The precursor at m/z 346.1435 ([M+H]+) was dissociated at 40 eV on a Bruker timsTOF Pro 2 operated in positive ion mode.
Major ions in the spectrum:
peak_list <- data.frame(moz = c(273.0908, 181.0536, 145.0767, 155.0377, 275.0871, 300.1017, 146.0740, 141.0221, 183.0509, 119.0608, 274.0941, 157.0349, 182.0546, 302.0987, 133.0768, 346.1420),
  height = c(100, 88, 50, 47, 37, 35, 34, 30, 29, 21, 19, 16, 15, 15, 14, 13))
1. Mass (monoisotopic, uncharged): 345.1356
2. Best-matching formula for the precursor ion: C17H21ClN5O+
3. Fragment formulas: 273.0908 C14H14ClN4+; 181.0536 C9H10ClN2+; 145.0767 C9H9N2+
4. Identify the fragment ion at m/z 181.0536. C9H10ClN2+
5. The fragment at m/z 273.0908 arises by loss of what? C3H7NO
6. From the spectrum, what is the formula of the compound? C17H20ClN5O
7. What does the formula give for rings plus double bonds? 10
8. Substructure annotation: amide, aniline nitrogen, pyridine, piperazine, aryl chloride
9. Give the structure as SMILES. CCNC(=O)c1cc(N2CCN(c3ccc(Cl)cn3)CC2)ccn1
